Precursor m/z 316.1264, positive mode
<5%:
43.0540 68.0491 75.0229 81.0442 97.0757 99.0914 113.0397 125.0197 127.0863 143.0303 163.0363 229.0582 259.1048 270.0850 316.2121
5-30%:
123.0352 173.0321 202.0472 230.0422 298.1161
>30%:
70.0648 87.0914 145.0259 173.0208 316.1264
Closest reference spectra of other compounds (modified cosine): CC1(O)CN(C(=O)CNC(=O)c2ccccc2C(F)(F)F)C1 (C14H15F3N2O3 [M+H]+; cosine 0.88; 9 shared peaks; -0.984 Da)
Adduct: [M+H]+
Molecular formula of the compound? C14H16F3N3O2
Motif-indicating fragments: 70.0648 = pyrrolinium (proline/pyrrolidine immonium)
Number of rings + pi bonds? 7
Structure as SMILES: FC(F)(F)c1cccc(C(=O)NCC(=O)NC2CCNC2)c1
Which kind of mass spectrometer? Orbitrap ID-X, MSn scans merged into one pseudo-MS2
CE: stepped or merged NCE 20/30/40/60
